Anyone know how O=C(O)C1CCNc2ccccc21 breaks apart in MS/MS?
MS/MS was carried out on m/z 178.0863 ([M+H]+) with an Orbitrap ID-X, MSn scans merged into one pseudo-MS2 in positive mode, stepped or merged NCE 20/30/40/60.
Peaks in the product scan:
79.054 : 4
86.003 : 4
89.038 : 20
90.046 : 14
95.049 : 8
105.070 : 7
115.054 : 12
117.057 : 39
130.065 : 16
132.081 : 100
178.086 : 6
